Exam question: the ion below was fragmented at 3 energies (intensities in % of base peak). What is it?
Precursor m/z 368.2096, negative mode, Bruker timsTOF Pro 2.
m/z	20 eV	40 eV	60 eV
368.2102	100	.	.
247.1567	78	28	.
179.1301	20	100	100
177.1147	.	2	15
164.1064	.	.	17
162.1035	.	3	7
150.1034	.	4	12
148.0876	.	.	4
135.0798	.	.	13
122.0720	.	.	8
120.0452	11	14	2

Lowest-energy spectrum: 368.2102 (C20H26N5O2-) on top. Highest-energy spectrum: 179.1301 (C9H15N4-) on top.
ADDUCT	[M-H]-
FORMULA	C20H27N5O2
SMILES	CCc1nc(C2CCN(C(=O)CC(C)NC(=O)c3ccccc3)CC2)n[nH]1
